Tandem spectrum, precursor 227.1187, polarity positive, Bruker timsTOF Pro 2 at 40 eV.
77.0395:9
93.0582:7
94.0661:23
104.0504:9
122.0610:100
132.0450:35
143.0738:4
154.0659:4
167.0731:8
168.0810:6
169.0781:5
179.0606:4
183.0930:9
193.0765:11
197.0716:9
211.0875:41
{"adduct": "[M+H-CH3OH]+", "candidate_formulas": "C10H21F3N2S (-0.4 ppm), C12H19FN2O3 (-1.3 ppm), C15H18N2O2 (+3.1 ppm); 14 CHNOPSFCl formulas within 10 ppm", "formula": "C15H18N2O2", "smiles": "COCc1cccc(NC(=O)c2ccc(C)n2C)c1", "name": "N-[3-(methoxymethyl)phenyl]-1,5-dimethyl-1H-pyrrole-2-carboxamide"}
